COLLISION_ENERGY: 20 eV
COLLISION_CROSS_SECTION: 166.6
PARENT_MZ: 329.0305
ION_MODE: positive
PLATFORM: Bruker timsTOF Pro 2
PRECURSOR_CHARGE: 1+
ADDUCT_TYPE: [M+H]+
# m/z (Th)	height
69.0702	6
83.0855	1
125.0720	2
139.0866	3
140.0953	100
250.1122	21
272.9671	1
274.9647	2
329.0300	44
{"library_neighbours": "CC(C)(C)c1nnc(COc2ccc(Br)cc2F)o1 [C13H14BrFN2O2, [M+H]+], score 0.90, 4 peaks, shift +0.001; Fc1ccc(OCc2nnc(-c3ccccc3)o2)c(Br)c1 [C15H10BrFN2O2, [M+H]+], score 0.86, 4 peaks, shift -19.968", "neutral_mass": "328.0223", "formula": "C13H14BrFN2O2", "fragments": "250.1122 C13H15FN2O2+; 140.0953 C7H12N2O+; 139.0866 C7H11N2O+", "neutral_losses": "Br (a bromine radical) to 250.1122", "groups": "benzene ring, aryl fluoride, aryl bromide", "smiles": "C(C)(C)(C)c1nnc(COc2ccc(F)cc2Br)o1", "name": "2-[(2-bromo-4-fluorophenoxy)methyl]-5-tert-butyl-1,3,4-oxadiazole"}
